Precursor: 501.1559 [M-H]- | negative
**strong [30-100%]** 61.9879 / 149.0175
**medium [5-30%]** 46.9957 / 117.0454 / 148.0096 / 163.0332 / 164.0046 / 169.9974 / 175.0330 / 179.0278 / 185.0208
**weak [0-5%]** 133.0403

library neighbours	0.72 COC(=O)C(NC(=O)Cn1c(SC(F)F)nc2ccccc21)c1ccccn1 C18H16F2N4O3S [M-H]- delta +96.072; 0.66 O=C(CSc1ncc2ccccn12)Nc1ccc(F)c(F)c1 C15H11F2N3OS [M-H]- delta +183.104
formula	C23H30N6OS3
precursor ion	C23H29N6OS3-
fragments	149.0175 C7H5N2S-, 148.0096 C7H4N2S-, 117.0454 C7H5N2-
class	Amino acids, peptides, and analogues
smiles	CSc1cc(C)nc(SC)c1NC(=O)CN1CCN(CCSc2nc3ccccc3[nH]2)CC1
instrument	Orbitrap ID-X
collision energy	NCE 60%
